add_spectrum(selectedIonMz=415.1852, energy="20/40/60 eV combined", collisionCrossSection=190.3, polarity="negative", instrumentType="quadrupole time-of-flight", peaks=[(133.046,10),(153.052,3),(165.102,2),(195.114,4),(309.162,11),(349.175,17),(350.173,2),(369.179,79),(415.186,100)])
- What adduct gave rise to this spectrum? [M+HCOO]-
- What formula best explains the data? C19H25F3N2O2
- In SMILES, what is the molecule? O=C(NCC(Cc1ccccc1)C(F)(F)F)N1CC2CCC1C(CO)C2
